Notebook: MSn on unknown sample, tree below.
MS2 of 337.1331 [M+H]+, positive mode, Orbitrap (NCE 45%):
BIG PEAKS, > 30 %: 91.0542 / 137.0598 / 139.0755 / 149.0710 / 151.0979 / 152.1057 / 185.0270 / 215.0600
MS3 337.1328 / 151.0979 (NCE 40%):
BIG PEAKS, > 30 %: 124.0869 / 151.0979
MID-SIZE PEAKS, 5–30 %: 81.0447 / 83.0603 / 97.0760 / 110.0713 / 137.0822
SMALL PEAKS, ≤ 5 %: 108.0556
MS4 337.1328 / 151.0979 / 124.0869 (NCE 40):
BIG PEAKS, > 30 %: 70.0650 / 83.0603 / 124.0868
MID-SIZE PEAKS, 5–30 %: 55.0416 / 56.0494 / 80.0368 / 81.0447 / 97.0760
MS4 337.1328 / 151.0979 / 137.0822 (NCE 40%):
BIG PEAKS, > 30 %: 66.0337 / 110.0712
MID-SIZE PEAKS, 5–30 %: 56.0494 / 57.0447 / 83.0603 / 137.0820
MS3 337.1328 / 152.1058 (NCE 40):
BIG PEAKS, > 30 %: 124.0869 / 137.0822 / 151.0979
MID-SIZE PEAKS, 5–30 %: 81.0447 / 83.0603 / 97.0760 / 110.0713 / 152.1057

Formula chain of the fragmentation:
C15H21N4O3S+, minus C8H10O3S gives C7H11N4+, minus CHN gives C6H10N3+
C15H21N4O3S+, minus C8H10O3S gives C7H11N4+, minus CH2 gives C6H9N4+
C15H21N4O3S+, minus C8H9O3S gives C7H12N4+
FORMULA: C15H20N4O3S
SMILES: S(=O)(=O)(NCc1nccc(N(C)C)n1)c1ccc(OC)c(C)c1
